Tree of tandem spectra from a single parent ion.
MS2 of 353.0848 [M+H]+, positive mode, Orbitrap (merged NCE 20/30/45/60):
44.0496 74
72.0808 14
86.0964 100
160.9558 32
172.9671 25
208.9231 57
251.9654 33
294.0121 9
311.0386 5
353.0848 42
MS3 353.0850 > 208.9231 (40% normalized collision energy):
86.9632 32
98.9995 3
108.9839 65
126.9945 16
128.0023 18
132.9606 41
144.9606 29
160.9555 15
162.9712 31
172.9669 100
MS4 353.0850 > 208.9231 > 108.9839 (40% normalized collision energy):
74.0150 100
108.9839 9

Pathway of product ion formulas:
C14H23Cl2N2O2S+ -(C8H20N2)-> C6H3Cl2O2S+ -(ClHO2S)-> C6H2Cl+
- Elemental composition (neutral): C14H22Cl2N2O2S
- Output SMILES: CC(C)NCCN(C(C)C)S(=O)(=O)c1ccc(Cl)cc1Cl
